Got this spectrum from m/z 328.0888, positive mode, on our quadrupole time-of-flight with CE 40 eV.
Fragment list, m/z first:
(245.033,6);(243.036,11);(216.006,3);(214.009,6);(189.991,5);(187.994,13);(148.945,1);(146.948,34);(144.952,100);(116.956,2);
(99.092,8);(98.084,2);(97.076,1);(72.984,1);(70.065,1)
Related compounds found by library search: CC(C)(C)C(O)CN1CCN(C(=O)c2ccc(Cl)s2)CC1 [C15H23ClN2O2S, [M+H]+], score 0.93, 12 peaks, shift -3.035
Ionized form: [M+H]+
Composition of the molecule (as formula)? C14H18ClN3O2S
Peak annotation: 243.036 C10H12ClN2OS+, 187.994 C7H7ClNOS+, 144.952 C5H2ClOS+
Index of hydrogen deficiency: 7
Structural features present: amide; tertiary amine; piperazine; thiophene; aryl chloride
Propose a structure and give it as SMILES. O=C(CN1CCN(C(=O)c2ccc(Cl)s2)CC1)NC1CC1
Structure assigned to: 2-[4-(5-chlorothiophene-2-carbonyl)piperazin-1-yl]-N-cyclopropylacetamide
